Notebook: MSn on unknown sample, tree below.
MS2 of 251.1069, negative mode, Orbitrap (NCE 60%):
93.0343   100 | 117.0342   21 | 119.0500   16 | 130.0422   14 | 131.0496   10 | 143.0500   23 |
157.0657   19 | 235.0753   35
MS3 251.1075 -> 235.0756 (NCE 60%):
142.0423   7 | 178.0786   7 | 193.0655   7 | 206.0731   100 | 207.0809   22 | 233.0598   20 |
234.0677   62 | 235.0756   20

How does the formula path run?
C17H15O2- -(CH4)-> C16H11O2-
adduct	[M-H]-
formula	C17H16O2
smiles	C=CC(C=Cc1ccc(O)cc1)c1ccc(O)cc1
name	(-)-nyasol
main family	Asparagaceae
